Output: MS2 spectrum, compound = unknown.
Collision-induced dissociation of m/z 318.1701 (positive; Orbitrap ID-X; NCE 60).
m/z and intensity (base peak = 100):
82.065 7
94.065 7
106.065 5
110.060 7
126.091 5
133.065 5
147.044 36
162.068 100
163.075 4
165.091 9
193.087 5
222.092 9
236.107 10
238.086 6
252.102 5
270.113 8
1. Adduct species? [M+H]+
2. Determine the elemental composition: C18H23NO4
3. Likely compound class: Organoheterocyclic compounds > Quinolines and derivatives > Benzoquinolines
4. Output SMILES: C1CC2=CC(OC)C(O)C3c4cc(OC)c(OC)cc4CN1C23
5. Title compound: Galanthine
